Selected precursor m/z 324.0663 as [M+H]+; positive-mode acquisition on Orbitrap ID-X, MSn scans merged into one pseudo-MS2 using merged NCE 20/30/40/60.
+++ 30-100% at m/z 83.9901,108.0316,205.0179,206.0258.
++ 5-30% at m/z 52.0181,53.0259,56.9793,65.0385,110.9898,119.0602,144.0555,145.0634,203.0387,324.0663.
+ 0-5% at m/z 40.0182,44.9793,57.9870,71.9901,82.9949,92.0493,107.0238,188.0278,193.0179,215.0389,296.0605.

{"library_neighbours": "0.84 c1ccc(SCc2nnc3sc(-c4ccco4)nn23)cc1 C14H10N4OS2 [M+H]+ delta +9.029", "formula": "C14H9N7OS", "precursor_ion": "C14H10N7OS+", "fragments": "206.0258 C8H6N4OS+; 205.0179 C8H5N4OS+; 193.0179 C7H5N4OS+", "smiles": "c1coc(-c2nn3c(Cn4nnc5ccccc54)nnc3s2)c1"}
